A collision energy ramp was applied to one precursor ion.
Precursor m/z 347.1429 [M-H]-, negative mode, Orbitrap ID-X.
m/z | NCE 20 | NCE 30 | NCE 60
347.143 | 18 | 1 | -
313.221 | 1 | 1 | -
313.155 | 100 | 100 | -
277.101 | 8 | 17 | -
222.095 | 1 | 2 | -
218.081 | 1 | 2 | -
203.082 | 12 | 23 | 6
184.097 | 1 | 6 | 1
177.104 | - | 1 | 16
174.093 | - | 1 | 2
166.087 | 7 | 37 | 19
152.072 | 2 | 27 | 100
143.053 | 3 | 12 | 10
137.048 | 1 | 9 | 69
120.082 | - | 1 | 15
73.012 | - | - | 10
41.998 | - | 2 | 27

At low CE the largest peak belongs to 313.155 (C18H21N2O3-); by high CE, 152.072 (C8H10NO2-) is largest.
{"fragments": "313.155 C18H21N2O3-, 277.101 C14H17N2O2S-, 203.082 C11H11N2O2-, 177.104 C10H13N2O-, 166.087 C9H12NO2-, 152.072 C8H10NO2-, 143.053 C7H11OS-, 137.048 C7H7NO2-", "formula": "C18H24N2O3S", "smiles": "CCC1SC(CC)C(=O)N(CC(=O)Nc2cccc(C)c2C)C1=O"}
